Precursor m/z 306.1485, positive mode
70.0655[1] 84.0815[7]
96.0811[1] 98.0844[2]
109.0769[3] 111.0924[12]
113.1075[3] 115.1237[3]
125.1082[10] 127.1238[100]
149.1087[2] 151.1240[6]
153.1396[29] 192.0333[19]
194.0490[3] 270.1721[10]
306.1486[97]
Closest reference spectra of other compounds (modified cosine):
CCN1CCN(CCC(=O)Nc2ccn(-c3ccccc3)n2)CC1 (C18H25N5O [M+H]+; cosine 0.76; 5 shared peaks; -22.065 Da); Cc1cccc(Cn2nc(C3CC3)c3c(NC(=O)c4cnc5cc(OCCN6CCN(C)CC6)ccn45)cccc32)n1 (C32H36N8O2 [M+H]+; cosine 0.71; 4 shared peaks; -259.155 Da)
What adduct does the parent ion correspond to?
[M+H]+
Monoisotopic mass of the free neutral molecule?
305.1407
Possible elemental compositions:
C15H20ClN5 (+1.6 ppm), C13H19N7S (-3.4 ppm), C13H16FN7O (+3.9 ppm), C15H22F3NS (-4.2 ppm), C13H24FN3S2 (+5.4 ppm); 29 CHNOPSFCl formulas within 10 ppm
Neutral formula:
C15H20ClN5
Formula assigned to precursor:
C15H21ClN5+
Proposed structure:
C(#N)c1cnc(N2CC(N3CCN(CC)CC3)C2)c(Cl)c1
Exam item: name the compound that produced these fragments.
5-chloro-6-[3-(4-ethylpiperazin-1-yl)azetidin-1-yl]pyridine-3-carbonitrile
Which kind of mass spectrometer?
Bruker timsTOF Pro 2
CE:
20 eV
CCS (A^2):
182.3
